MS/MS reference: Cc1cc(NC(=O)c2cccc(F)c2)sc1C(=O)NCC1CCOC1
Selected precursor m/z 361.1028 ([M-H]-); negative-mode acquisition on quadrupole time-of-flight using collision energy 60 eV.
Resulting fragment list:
70.997 : 33
75.025 : 9
82.996 : 4
95.031 : 29
110.007 : 6
111.015 : 100
138.002 : 13
234.039 : 20
238.078 : 2
Ion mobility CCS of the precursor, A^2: 194.3
